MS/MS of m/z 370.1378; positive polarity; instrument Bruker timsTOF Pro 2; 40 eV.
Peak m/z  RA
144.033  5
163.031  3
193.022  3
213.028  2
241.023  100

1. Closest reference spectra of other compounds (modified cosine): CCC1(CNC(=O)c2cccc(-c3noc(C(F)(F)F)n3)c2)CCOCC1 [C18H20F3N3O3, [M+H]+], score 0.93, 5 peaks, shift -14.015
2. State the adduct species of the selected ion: [M+H]+
3. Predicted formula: C17H18F3N3O3
4. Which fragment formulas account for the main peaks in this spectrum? 241.023 C10H4F3N2O2+
5. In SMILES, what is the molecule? CC1(CNC(=O)c2cccc(-c3noc(C(F)(F)F)n3)c2)CCOCC1
